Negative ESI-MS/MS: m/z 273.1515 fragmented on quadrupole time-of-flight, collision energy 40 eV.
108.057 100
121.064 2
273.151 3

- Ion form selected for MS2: [M-H]-
- Formula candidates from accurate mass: C15H19FN4 (-2.2 ppm), C10H22N6OS (+4.4 ppm), C14H26O3S (-5.4 ppm), C12H20F2N4O (-6.4 ppm); 10 CHNOPSFCl formulas within 10 ppm
- Identify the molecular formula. C15H19FN4
- Suggested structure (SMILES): Cc1nc(C2CCN(Cc3ccc(F)c(C)c3)C2)n[nH]1
